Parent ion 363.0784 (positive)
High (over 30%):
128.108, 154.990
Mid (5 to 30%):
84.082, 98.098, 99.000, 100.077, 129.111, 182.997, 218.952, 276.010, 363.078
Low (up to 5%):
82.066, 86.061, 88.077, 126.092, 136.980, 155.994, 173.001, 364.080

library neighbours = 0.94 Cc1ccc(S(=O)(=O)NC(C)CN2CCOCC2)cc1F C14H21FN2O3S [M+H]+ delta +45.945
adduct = [M+H]+
formula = C14H19ClN2O5S
smiles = CC(CN1CCOCC1)NS(=O)(=O)c1ccc(C(=O)O)c(Cl)c1
name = 2-chloro-4-{[1-(morpholin-4-yl)propan-2-yl]sulfamoyl}benzoic acid
instrument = Bruker timsTOF Pro 2
collision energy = 40 eV
ccs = 182.4
